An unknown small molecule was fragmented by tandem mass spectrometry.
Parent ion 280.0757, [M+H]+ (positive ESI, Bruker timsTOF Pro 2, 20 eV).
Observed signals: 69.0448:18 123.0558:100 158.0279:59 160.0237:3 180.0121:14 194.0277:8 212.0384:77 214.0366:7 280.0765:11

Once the [M+H]+ adduct is accounted for, M = 280.0757 - 1.0073 = 279.0684 Da.
At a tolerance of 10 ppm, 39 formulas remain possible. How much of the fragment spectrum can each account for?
C10H7F2N7O +1.5 ppm, 92%
C9H14FN3O4S -1.7 ppm, 90%
C12H13N3O3S +2.4 ppm, 97%
C7H14ClN7OS +5.4 ppm, 99%
C9H11F2N3O5 +6.3 ppm, 71%
Tie-break: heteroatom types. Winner C12H13N3O3S (+2.4 ppm, RDBE 8); runner-up C7H14ClN7OS needs more element kinds.
Key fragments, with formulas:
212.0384 C9H10NO3S+, loss of C3H4N2
194.0277 C9H8NO2S+, loss of C3H6N2O
180.0121 C8H6NO2S+, loss of C4H8N2O
158.0279 C6H8NO2S+, loss of C6H6N2O
123.0558 C6H7N2O+, loss of C6H7NO2S
69.0448 C3H5N2+, loss of C9H9NO3S
Assign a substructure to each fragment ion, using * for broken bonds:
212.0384 *CCC(=O)Nc1cc(C(=O)OC)cs1
180.0121 *CCC(=O)Nc1cc(C(*)=O)cs1
158.0279 *Nc1cc(C(=O)OC)cs1
123.0558 *C(=O)CCn1cccn1
Solution: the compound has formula C12H13N3O3S and SMILES COC(=O)c1csc(NC(=O)CCn2cccn2)c1.
